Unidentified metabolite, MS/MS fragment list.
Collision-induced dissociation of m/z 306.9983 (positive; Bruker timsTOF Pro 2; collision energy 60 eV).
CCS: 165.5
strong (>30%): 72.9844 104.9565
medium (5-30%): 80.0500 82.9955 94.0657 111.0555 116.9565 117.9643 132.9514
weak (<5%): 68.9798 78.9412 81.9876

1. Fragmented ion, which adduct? [M+H]+
2. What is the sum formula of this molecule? C10H11ClN2O3S2
3. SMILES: CC(C)c1cc(NS(=O)(=O)c2ccc(Cl)s2)no1
